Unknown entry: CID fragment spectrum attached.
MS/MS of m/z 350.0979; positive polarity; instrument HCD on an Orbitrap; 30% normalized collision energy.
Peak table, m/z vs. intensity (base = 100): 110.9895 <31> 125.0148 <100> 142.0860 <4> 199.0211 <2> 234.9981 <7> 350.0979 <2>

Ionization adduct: [M+H]+. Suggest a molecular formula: C18H20ClNO2S. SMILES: O=C(c1ccsc1)N1CCC(COCc2ccc(Cl)cc2)CC1.
